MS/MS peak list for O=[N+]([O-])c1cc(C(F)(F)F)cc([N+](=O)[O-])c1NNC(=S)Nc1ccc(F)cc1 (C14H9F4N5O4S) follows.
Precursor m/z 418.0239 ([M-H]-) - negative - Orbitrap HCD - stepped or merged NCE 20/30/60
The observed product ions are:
s (>30%) at m/z 135.0360	167.0083 [C7H4FN2S-]	219.0018	221.9836	234.9789	235.9866	250.0073	418.0225 [C14H8F4N5O4S-].
